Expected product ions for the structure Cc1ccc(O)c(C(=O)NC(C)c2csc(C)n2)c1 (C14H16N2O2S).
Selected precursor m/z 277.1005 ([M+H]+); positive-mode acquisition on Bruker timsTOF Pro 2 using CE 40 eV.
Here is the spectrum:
strong (>30%): 126.038 135.045
medium (5-30%): 85.011 107.050
weak (<5%): 77.039
